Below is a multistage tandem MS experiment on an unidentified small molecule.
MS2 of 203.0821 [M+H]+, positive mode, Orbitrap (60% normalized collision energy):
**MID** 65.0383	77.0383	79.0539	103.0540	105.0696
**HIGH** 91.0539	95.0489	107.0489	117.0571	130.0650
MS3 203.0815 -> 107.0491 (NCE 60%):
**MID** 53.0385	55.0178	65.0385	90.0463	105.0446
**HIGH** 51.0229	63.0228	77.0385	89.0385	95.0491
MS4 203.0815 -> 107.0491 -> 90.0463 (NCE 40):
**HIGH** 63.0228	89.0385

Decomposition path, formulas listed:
C11H11N2O2+ -(C4H4N2O)-> C7H7O+ -(HO)-> C7H6+
1. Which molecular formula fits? C11H10N2O2
2. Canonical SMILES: Cc1cc(C(=O)O)ccc1-n1cccn1
3. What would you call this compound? 3-methyl-4-(1H-pyrazol-1-yl)benzoic acid
